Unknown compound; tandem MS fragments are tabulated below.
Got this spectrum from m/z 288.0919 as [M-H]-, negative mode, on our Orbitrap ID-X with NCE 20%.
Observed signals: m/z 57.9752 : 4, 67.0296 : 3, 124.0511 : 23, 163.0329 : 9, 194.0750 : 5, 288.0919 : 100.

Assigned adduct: [M-H]-. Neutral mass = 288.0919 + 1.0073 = 289.0992 Da.
Searched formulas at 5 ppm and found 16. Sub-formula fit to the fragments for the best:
C11H17FN3O3P +0.1 ppm, 90%
C12H17ClFN3O2 -0.5 ppm, 90%
C10H13F2N5O3 +1.8 ppm, 70%
C13H15N5OS -1.9 ppm, 100%
C15H16ClN3O +3.4 ppm, 59%
Selected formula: C13H15N5OS (error -1.9 ppm, RDBE 9).
Annotated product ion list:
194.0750 C9H12N3S-, loss of C4H2N2O
163.0329 C8H7N2S-, loss of C5H7N3O
124.0511 C5H6N3O-, loss of C8H8N2S
67.0296 C3H3N2-, loss of C10H11N3OS
Product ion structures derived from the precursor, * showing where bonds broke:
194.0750 *N(C)Cc1c(C)nc2sc(C)cn12
163.0329 *Cc1c(C)nc2sc(C)cn12
124.0511 *N(C)C(=O)c1cn[nH]c1
67.0296 *c1cn[nH]c1
Formula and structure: C13H15N5OS; Cc1cn2c(CN(C)C(=O)c3cn[nH]c3)c(C)nc2s1
